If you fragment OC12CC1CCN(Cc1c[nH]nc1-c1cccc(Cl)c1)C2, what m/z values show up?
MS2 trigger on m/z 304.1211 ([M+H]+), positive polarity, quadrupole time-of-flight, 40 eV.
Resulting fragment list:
Large: [156.068 [C10H8N2+] / 164.027 / 191.037 [C10H8ClN2+]]
Medium: [114.092 [C6H12NO+] / 129.057 / 137.015 / 155.061 [C10H7N2+] / 174.011 [C10H5ClN+]]
Small: [128.050 [C9H6N+] / 150.011 / 151.018 / 162.011 [C9H5ClN+]]
CCS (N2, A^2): 167.1
